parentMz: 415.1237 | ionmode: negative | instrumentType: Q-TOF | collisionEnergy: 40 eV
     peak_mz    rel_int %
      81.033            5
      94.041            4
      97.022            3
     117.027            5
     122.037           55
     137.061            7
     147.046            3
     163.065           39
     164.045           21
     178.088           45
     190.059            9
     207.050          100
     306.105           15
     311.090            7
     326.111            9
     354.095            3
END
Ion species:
[M+HCOO]-
Formula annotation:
C16H17F3N4O3
Q: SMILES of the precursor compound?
COc1cccc2c1OCC(NC(=O)Nc1cnn(CC(F)(F)F)c1)C2
